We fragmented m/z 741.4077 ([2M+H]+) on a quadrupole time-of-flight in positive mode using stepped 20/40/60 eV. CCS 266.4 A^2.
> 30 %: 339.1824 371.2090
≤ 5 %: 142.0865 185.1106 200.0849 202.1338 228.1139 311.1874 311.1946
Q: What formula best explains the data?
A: C20H26N4O3
Q: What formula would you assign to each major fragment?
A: 371.2090 C20H27N4O3+; 339.1824 C19H23N4O2+; 228.1139 C13H14N3O+
Q: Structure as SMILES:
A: COC(=O)N1CCCC(C(=O)N2CCC(c3c[nH]c4ncccc34)CC2)C1
